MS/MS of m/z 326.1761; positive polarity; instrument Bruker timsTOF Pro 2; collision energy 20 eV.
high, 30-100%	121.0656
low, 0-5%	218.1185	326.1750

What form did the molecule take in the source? [M+H]+. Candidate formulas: C20H23NO3 (+3.2 ppm), C18H20FN5 (-4.5 ppm), C12H28ClN5OS (-4.6 ppm), C15H24ClN5O (+5.8 ppm); 28 CHNOPSFCl formulas within 10 ppm. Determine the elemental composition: C20H23NO3. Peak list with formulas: 121.0656 C8H9O+. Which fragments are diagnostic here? 121.0656 = methoxybenzyl. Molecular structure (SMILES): COc1ccc(CN(C(=O)CCc2ccccc2O)C2CC2)cc1.
